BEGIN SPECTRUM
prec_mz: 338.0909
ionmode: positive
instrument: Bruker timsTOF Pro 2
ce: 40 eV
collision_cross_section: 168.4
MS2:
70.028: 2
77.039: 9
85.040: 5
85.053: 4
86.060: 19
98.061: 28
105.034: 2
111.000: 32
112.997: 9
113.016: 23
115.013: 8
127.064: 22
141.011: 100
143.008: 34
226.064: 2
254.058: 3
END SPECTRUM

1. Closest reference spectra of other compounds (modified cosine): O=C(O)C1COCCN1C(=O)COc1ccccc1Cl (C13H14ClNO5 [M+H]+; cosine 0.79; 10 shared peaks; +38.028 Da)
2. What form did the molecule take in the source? [M+H]+
3. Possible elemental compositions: C15H16ClN3O4 (+2.0 ppm), C12H18F2N3O2PS (+3.2 ppm), C11H22Cl2FNO5 (-6.8 ppm), C8H12F5N5O4 (+7.9 ppm), C12H20ClN3O4S (-8.0 ppm); 85 CHNOPSFCl formulas within 10 ppm
4. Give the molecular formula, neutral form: C15H16ClN3O4
5. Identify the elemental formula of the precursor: C15H17ClN3O4+
6. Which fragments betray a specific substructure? 77.039 = phenyl
7. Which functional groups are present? amide; benzene ring; morpholine; aryl chloride
8. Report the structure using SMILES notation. Cc1nnc(C2COCCN2C(=O)COc2cccc(Cl)c2)o1
